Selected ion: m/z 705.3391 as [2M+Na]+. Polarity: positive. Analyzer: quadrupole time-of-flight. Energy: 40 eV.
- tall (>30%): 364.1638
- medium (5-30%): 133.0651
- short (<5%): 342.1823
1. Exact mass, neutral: 341.1739
2. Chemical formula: C19H23N3O3
3. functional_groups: amide; benzene ring; piperidine
4. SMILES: Cc1cc(C(=O)N2CCCC(NC(=O)c3c(C)cccc3C)C2)on1
